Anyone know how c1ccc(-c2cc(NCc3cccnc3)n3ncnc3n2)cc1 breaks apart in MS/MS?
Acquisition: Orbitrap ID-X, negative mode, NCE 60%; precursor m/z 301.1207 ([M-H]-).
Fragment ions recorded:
mz	rel_int %
41.0140	22
66.0091	12
155.0480	25
181.0636	15
182.0587	28
195.0666	100
208.0618	57
219.0917	19
